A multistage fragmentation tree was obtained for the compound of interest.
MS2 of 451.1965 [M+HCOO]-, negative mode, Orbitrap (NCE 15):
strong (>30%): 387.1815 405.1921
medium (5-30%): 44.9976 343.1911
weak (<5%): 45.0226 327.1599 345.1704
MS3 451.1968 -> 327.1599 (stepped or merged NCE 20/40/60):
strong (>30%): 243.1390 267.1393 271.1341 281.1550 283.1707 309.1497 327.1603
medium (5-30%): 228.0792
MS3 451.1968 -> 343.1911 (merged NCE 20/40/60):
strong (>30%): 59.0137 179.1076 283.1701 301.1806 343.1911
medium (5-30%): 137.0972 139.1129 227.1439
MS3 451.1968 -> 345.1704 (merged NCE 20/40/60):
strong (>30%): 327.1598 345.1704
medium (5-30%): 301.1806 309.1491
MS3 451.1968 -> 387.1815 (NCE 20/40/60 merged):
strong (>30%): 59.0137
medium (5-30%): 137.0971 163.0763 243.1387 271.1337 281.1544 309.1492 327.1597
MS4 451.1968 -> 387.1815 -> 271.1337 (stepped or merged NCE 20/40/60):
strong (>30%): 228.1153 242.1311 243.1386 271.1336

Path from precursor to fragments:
C23H31O9- -(C3H8O5)-> C20H23O4-
C23H31O9- -(C2H4O5)-> C21H27O4-
C23H31O9- -(C3H6O4)-> C20H25O5-
C23H31O9- -(CH4O3)-> C22H27O6- -(C5H8O3)-> C17H19O3-
{"formula": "C22H30O7", "name": "Lasiokaurin", "smiles": "C=C1C(=O)C23C(O)C1CCC2C12COC3(O)C(O)C1C(C)(C)CCC2OC(C)=O"}
